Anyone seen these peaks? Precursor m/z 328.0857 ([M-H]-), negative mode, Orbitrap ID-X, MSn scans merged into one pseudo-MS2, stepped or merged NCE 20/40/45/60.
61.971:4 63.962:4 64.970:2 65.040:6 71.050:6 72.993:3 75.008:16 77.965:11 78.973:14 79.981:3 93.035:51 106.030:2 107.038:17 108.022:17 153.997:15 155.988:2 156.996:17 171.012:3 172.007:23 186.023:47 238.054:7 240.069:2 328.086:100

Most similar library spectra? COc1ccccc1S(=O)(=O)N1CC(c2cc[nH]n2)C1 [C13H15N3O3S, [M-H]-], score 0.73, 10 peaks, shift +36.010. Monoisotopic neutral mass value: 329.0933. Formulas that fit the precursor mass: C14H19NO6S (-1.0 ppm), C15H12FN5O3 (+1.7 ppm), C13H17FN3O4P (-3.3 ppm), C9H13FN9O2P (+4.8 ppm); 27 CHNOPSFCl formulas within 5 ppm. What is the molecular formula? C14H19NO6S. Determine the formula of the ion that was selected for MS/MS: C14H18NO6S-. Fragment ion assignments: 186.023 C7H8NO3S-; 172.007 C6H6NO3S-; 156.996 C6H5O3S-; 93.035 C6H5O-; 75.008 C2H3O3-. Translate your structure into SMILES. COc1ccccc1S(=O)(=O)N1CCC(OCC(=O)O)CC1.
